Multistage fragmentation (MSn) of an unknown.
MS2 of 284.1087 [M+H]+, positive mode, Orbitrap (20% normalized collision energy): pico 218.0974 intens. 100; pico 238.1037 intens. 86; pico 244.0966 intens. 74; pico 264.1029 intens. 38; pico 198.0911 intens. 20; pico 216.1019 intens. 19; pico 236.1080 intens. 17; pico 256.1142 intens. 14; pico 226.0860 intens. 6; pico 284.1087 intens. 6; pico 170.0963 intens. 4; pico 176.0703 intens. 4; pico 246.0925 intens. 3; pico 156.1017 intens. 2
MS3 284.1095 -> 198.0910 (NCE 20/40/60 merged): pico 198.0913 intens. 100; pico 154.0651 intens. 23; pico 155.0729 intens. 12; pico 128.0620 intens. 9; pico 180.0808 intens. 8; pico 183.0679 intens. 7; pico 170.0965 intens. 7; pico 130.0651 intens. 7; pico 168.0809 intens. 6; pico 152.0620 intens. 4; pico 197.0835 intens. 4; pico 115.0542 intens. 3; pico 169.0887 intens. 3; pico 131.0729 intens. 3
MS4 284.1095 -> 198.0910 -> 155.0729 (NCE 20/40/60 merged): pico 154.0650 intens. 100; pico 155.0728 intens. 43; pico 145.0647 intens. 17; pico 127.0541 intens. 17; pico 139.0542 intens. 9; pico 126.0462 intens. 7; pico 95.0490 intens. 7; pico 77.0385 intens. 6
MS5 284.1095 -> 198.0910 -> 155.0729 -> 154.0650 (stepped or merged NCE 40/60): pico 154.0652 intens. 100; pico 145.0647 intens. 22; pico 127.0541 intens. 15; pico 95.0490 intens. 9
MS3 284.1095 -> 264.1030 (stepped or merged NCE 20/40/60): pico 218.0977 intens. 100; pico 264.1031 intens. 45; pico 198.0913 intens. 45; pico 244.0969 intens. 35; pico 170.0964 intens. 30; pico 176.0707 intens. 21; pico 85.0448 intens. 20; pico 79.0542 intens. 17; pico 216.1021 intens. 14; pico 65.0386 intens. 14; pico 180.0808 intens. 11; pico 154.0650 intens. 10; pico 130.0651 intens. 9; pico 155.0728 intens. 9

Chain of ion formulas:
C14H16F2NO3+ -(CH4F2O2)-> C13H12NO+ -(C2H3O)-> C11H9N+ -(H)-> C11H8N+
C14H16F2NO3+ -(FH)-> C14H15FNO3+
FORMULA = C14H15F2NO3
SMILES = CC(F)(F)C1(C(=O)Nc2cccc(CC(=O)O)c2)CC1
